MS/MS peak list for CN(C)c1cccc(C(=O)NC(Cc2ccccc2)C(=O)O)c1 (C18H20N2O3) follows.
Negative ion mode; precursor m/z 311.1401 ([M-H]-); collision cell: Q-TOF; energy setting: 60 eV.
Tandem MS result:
DOMINANT (> 30 %): [249.102,91.055 [C7H7-],116.050,118.069 [C8H8N-]]
INTERMEDIATE (5–30 %): [103.054,77.040 [C6H5-],102.033,195.084]
